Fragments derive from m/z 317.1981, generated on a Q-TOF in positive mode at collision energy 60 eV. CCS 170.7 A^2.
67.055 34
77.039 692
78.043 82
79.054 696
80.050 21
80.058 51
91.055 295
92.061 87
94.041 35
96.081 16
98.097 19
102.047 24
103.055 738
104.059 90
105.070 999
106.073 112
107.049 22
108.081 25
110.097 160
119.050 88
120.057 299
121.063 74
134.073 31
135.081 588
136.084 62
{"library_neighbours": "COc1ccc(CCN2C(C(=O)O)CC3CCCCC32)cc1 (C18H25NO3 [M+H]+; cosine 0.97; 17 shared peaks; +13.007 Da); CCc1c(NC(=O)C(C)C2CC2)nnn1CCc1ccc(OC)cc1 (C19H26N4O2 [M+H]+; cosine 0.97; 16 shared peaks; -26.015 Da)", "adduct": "[M+H]+", "candidate_formulas": "C12H27F3N4S (-0.1 ppm), C14H25FN4O3 (-0.8 ppm), C17H24N4O2 (+2.8 ppm), C16H29ClN2O2 (-2.9 ppm), C10H21FN10O (+7.7 ppm); 19 CHNOPSFCl formulas within 10 ppm", "formula": "C17H24N4O2", "fragments": "105.070 C8H9+, 103.055 C8H7+, 79.054 C6H7+", "smiles": "COc1ccc(CCN2CCCC(O)(Cn3ccnn3)C2)cc1", "name": "1-[2-(4-methoxyphenyl)ethyl]-3-[(1H-1,2,3-triazol-1-yl)methyl]piperidin-3-ol"}
